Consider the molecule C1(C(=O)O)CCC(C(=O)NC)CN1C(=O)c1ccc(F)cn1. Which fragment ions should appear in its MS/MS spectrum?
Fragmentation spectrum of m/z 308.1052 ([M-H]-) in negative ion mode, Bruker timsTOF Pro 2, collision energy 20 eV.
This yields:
- m/z: 112.077; Int: 8
- m/z: 139.032; Int: 6
- m/z: 179.099; Int: 2
- m/z: 185.073; Int: 6
- m/z: 187.088; Int: 4
- m/z: 189.084; Int: 5
- m/z: 207.094; Int: 12
- m/z: 236.121; Int: 58
- m/z: 244.110; Int: 4
- m/z: 262.100; Int: 17
- m/z: 264.116; Int: 82
- m/z: 308.105; Int: 100
